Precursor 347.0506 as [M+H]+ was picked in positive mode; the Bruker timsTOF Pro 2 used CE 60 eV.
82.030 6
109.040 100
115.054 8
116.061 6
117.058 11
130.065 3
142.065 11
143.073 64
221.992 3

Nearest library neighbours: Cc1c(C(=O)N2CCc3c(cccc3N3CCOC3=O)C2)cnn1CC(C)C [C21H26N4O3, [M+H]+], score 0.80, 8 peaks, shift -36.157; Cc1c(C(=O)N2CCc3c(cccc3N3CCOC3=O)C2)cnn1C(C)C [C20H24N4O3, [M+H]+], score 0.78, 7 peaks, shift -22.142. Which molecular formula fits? C15H15BrN4O. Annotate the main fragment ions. 143.073 C10H9N+, 142.065 C10H8N+, 117.058 C8H7N+, 115.054 C9H7+, 109.040 C5H5N2O+. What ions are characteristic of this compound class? 130.065 = indolylmethyl (quinolinium). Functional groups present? amide; benzene ring; indole; pyrazole; aryl bromide. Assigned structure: Cc1[nH]ncc1C(=O)NCCc1c[nH]c2ccc(Br)cc12. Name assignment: N-[2-(5-bromo-1H-indol-3-yl)ethyl]-5-methyl-1H-pyrazole-4-carboxamide.
